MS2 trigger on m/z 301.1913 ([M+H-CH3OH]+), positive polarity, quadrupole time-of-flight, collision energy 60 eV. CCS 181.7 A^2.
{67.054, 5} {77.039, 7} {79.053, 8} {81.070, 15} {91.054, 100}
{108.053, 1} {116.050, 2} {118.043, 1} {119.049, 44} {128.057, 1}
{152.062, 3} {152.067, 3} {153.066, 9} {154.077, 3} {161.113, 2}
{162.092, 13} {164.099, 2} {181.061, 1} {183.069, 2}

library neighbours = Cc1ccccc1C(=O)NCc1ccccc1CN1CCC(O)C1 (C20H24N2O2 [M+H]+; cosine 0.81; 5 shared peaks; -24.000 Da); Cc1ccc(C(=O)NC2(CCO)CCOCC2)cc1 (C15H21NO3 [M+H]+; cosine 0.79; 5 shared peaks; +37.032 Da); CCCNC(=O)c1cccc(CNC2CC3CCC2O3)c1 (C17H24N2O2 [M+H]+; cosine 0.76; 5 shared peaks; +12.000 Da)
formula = C19H28N2O3
precursor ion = C18H25N2O2+
fragments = 119.049 C8H7O+; 91.054 C7H7+; 81.070 C6H9+
groups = amide, methoxy, benzene ring
smiles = COCc1cccc(C(=O)NCCNC(=O)CC2CCCCC2)c1
